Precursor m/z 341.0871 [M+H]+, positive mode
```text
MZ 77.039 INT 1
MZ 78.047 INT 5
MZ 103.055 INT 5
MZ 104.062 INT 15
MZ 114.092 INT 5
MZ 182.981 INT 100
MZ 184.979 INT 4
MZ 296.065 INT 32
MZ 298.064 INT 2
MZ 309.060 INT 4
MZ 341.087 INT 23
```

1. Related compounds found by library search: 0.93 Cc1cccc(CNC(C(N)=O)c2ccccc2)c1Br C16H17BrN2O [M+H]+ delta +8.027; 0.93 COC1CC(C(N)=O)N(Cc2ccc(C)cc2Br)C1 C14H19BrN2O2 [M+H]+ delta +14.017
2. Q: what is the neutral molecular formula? C15H21BrN2O2
3. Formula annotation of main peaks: 296.065 C14H19BrNO+, 182.981 C8H8Br+, 104.062 C8H8+
4. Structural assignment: COCC1(C(N)=O)CCCN1Cc1ccc(C)cc1Br
5. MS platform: Bruker timsTOF Pro 2
6. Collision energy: 20/40/60 eV combined
